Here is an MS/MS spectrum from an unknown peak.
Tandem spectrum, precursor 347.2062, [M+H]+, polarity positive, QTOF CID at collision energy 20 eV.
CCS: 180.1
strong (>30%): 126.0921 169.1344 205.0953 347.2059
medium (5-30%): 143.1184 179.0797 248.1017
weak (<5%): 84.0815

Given [M+H]+, one obtains M = 347.2062 - 1.0073 = 346.1989 Da.
Of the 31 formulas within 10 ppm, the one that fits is C16H25F3N4O (+2.5 ppm, RDBE 5).
Formulas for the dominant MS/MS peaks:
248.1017 C10H13F3N3O+, loss of C6H13N
205.0953 C9H12F3N2+, loss of C7H14N2O
179.0797 C7H10F3N2+, loss of C9H16N2O
169.1344 C9H17N2O+, loss of C7H9F3N2
126.0921 C7H12NO+, loss of C9H14F3N3
Explained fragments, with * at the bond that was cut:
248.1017 *C(=O)NC(C)c1c(C)nn(CC(F)(F)F)c1C
205.0953 *C(C)c1c(C)nn(CC(F)(F)F)c1C
179.0797 *c1c(C)nn(CC(F)(F)F)c1C
169.1344 *C(C)NC(=O)N1CCCC1(C)C
Identification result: N-{1-[3,5-dimethyl-1-(2,2,2-trifluoroethyl)-1H-pyrazol-4-yl]ethyl}-2,2-dimethylpyrrolidine-1-carboxamide (C16H25F3N4O) with SMILES Cc1nn(CC(F)(F)F)c(C)c1C(C)NC(=O)N1CCCC1(C)C.
